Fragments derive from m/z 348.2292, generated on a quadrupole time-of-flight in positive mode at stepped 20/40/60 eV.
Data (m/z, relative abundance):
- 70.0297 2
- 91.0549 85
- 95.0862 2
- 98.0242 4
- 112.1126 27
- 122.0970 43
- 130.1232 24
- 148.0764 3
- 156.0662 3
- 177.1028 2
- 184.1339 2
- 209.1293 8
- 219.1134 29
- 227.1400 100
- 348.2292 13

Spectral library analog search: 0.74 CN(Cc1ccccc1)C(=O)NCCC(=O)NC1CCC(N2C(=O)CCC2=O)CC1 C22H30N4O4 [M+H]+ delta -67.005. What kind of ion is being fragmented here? [M+H]+. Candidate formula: C19H29N3O3. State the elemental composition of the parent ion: C19H30N3O3+. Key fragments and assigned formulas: 227.1400 C11H19N2O3+; 219.1134 C12H15N2O2+; 122.0970 C8H12N+; 112.1126 C7H14N+; 91.0549 C7H7+. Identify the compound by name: 1-benzyl-1-methyl-3-[3-oxo-3-(2,2,6-trimethylmorpholin-4-yl)propyl]urea. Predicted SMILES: CC1CN(C(=O)CCNC(=O)N(C)Cc2ccccc2)CC(C)(C)O1.
